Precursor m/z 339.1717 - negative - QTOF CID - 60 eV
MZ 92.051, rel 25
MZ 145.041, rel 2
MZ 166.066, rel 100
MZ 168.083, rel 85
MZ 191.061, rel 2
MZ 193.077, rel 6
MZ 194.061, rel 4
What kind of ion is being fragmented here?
[M-H]-
Enter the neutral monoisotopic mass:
340.1787
So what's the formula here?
C20H24N2O3
Tentative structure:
COC1(CNC(=O)c2ccccc2Nc2ccccc2)CCOCC1
Compound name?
N-[(4-methoxyoxan-4-yl)methyl]-2-(phenylamino)benzamide
